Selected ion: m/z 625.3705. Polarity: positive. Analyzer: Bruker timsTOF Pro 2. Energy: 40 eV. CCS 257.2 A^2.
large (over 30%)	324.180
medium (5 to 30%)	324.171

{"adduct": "[2M+Na]+", "formula": "C16H23N5O", "precursor_ion": "C32H46N10NaO2+"}
